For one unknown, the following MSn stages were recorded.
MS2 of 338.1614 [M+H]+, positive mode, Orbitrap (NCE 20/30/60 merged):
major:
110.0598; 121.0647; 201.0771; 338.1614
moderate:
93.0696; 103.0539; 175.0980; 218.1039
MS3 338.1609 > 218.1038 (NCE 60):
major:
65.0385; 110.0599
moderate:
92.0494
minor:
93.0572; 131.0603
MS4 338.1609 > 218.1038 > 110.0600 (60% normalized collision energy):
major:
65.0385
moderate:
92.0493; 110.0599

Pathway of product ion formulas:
C18H20N5O2+ -(C8H8O)-> C10H12N5O+
Formula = C18H19N5O2
Smiles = O=C(NCCc1ccc(O)cc1)Nc1ccn(Cc2ccccn2)n1
